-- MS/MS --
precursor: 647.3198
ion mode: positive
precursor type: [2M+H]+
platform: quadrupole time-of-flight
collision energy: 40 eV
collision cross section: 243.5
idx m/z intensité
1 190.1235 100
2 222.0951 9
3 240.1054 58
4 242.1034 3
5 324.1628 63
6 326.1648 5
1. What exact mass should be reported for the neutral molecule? 323.1555
2. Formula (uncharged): C17H25NO3S
3. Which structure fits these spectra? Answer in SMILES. CC(C)(C)C(=O)Nc1cccc(CS(=O)C2CCOCC2)c1
